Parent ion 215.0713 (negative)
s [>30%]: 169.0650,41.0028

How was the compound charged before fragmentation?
[M-H]-
Exact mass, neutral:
216.0786
Formula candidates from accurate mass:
C13H12O3 (-0.3 ppm), C5H14ClFN4O2 (-1.6 ppm), C7H13N4O2P (+4.5 ppm), C8H15F3OS (-4.6 ppm); 7 CHNOPSFCl formulas within 5 ppm
Q: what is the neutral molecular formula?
C13H12O3
Peak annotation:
41.0028 C2HO-
Deduced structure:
CC(O)(C(=O)O)c1cccc2ccccc12
Annotated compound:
2-hydroxy-2-(naphthalen-1-yl)propanoic acid
Instrument:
Orbitrap ID-X
CE:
60% (normalized)
